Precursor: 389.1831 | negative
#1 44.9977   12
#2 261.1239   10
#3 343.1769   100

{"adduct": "[M+HCOO]-", "candidate_formulas": "C17H32Cl2F2 (0.0 ppm), C9H26FN8O3P (-0.2 ppm), C18H24N4O3 (+0.2 ppm), C10H26ClFN8O2 (-0.7 ppm), C15H31ClF2N2S (-4.5 ppm); 23 CHNOPSFCl formulas within 5 ppm", "formula": "C18H24N4O3", "smiles": "Cc1cc(C(=O)NCC(O)c2ccnn2C)ccc1N1CCOCC1", "instrument": "Orbitrap ID-X", "collision_energy": "NCE 15%"}
